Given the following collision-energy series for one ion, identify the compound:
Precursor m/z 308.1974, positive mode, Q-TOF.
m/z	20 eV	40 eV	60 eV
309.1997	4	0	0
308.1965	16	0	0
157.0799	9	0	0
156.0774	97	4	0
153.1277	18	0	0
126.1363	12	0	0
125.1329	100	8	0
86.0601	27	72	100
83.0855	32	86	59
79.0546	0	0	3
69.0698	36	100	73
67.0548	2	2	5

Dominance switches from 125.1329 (C9H17+) to 86.0601 (C4H8NO+) across the collision energy range.
Identify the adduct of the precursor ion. [M+H]+. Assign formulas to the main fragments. 156.0774 C6H10N3O2+; 153.1277 C10H17O+; 125.1329 C9H17+; 86.0601 C4H8NO+; 83.0855 C6H11+; 69.0698 C5H9+. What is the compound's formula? C16H25N3O3. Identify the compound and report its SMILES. CCC(CC1CCCC1)C(=O)N1CCOCC1c1ncon1.
